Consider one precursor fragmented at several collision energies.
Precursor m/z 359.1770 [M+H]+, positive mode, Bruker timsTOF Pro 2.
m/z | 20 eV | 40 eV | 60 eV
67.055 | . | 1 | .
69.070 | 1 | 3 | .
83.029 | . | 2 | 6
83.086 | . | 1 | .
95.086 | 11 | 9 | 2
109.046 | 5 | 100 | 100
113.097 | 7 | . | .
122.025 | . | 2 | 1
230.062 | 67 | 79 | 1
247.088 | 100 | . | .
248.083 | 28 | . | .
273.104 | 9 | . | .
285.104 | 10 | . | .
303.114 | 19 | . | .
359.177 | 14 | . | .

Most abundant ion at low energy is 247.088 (C13H12FN2O2+); at high energy it is 109.046 (C7H6F+).
Fragments	303.114 C16H16FN2O3+; 285.104 C16H14FN2O2+; 247.088 C13H12FN2O2+; 230.062 C13H9FNO2+; 109.046 C7H6F+; 95.086 C7H11+
Formula	C20H23FN2O3
Smiles	N(C(=O)c1cccnc1OCc1ccccc1F)C1CCOC(C)(C)C1
